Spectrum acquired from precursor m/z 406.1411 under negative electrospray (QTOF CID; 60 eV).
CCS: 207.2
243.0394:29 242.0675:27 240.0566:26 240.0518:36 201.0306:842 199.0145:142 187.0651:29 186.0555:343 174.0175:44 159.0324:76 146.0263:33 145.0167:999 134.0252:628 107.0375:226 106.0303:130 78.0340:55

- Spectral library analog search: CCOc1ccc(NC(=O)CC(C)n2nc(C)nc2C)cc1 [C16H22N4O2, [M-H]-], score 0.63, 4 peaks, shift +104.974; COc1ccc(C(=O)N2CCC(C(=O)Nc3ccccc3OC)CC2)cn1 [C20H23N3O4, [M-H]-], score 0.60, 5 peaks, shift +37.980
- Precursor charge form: [M-H]-
- What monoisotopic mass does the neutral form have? 407.1481
- Chemical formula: C22H21N3O5
- Assign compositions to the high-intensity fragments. 201.0306 C10H5N2O3-; 199.0145 C10H3N2O3-; 186.0555 C11H8NO2-; 159.0324 C9H5NO2-; 145.0167 C8H3NO2-; 134.0252 C7H4NO2-; 107.0375 C6H5NO-; 106.0303 C6H4NO-
- Identify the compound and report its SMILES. C=CCN1C(=O)c2ccc(C(=O)N(C)CC(=O)Nc3ccc(OC)cc3)cc2C1=O
